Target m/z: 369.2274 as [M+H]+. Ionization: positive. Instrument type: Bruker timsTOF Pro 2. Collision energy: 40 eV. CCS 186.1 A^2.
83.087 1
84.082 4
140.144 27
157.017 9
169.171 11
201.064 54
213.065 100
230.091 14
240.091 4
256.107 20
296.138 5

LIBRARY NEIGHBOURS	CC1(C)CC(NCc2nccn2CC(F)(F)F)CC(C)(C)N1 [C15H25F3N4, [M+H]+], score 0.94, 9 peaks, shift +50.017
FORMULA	C19H27F3N4
FRAGMENTS	296.138 C15H17F3N3+; 256.107 C12H13F3N3+; 230.091 C10H11F3N3+; 213.065 C10H8F3N2+; 201.064 C9H8F3N2+; 169.171 C10H21N2+; 140.144 C9H18N+; 84.082 C5H10N+
DIAGNOSTIC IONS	84.082 = tetrahydropyridinium (piperidine type)
SMILES	Cn1c(CNC2CC(C)(C)NC(C)(C)C2)nc2cc(C(F)(F)F)ccc21
NAME	2,2,6,6-tetramethyl-N-{[1-methyl-5-(trifluoromethyl)-1H-1,3-benzodiazol-2-yl]methyl}piperidin-4-amine
